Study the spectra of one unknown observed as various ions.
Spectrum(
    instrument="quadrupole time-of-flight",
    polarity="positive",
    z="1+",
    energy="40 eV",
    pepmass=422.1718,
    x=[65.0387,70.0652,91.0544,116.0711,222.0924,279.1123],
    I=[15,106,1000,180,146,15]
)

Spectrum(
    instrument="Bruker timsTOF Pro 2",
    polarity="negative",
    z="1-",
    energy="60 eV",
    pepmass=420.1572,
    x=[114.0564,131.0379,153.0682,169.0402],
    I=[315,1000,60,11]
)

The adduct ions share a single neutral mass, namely 421.1645 from 422.1718 as [M+H]+, 421.1645 from 420.1572 as [M-H]-.
Formula	C23H23N3O5
Fragments	from the [M+H]+ precursor, 222.0924 C15H12NO+; 116.0711 C5H10NO2+; 91.0544 C7H7+; 70.0652 C4H8N+
Smiles	O=C(O)C1CCCN1C(=O)CNC(=O)C1c2ccccc2C(=O)N1Cc1ccccc1
Name	1-{2-[(2-benzyl-3-oxo-2,3-dihydro-1H-isoindol-1-yl)formamido]acetyl}pyrrolidine-2-carboxylic acid
